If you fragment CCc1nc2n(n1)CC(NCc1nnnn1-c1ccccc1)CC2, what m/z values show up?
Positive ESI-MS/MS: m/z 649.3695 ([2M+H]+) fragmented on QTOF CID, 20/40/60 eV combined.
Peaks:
│ m/z │ Height │ assignment │
│ 120.067 │ 2 │ C7H8N2+ │
│ 124.086 │ 12 │ C6H10N3+ │
│ 131.059 │ 3 │  │
│ 150.103 │ 21 │ C8H12N3+ │
│ 167.128 │ 4 │ C8H15N4+ │
│ 168.127 │ 2 │  │
│ 179.130 │ 85 │ C9H15N4+ │
│ 325.190 │ 100 │ C16H21N8+ │
CCS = 249.4
